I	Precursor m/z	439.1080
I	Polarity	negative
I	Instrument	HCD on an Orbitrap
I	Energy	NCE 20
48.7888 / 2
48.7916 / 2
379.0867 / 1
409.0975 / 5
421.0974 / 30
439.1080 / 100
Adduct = [M-H]-
Candidate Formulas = C19H22F2N4O2S2 (+0.1 ppm), C17H16F4N8S (-0.5 ppm), C21H18ClFN6O2 (-2.5 ppm), C15H23Cl2F5N4O (-3.7 ppm); 142 CHNOPSFCl formulas within 5 ppm
Formula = C21H18ClFN6O2
Fragments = 421.0974 C21H15ClFN6O-; 409.0975 C20H15ClFN6O-
Class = Diazines / Pyrimidines and pyrimidine derivatives
Smiles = c1c(C(CO)n2ccc(-c3ccnc(Nc4ccnn4C)n3)cc2=O)ccc(Cl)c1F
Name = Ravoxertinib
